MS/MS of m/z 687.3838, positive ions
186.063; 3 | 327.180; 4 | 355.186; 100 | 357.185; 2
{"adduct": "[2M+Na]+", "formula": "C16H24N6O2", "smiles": "Cc1c(C(=O)N2CCCC2(C)CCCO)nnn1-c1ccn(C)n1", "name": "3-{2-methyl-1-[5-methyl-1-(1-methyl-1H-pyrazol-3-yl)-1H-1,2,3-triazole-4-carbonyl]pyrrolidin-2-yl}propan-1-ol", "instrument": "Bruker timsTOF Pro 2", "collision_energy": "40 eV", "ccs": "259.1"}
